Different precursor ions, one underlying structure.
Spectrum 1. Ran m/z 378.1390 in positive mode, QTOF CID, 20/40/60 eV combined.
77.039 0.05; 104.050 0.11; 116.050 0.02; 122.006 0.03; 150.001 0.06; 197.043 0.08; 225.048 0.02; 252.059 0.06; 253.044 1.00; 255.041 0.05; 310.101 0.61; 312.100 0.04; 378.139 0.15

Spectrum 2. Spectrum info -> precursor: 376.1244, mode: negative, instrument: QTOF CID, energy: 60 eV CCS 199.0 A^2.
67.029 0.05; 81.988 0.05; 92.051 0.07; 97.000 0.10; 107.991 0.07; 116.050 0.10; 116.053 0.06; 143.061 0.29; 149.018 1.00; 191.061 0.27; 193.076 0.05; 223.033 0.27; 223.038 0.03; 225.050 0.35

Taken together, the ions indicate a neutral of 377.1317 from 378.1390 as [M+H]+; 377.1317 from 376.1244 as [M-H]-.
1. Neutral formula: C20H19N5OS
2. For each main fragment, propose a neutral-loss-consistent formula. from the [M+H]+ precursor, 310.101 C17H16N3OS+, 253.044 C14H9N2OS+, 252.059 C14H10N3S+, 77.039 C6H5+
3. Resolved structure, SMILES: O=C(NCCCn1ccnc1)c1cn(-c2ccccc2)nc1-c1cccs1
